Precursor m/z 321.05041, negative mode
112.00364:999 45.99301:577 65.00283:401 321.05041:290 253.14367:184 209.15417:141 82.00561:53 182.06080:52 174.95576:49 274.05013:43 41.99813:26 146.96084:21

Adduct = [M-H]-
Formula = C17H10N2O5
Precursor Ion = C17H9N2O5-
Smiles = O=C(Nc1ccc2c(c1)oc1ccccc12)c1ccc([N+](=O)[O-])o1
Instrument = Orbitrap ID-X
Collision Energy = merged NCE 20/30/60
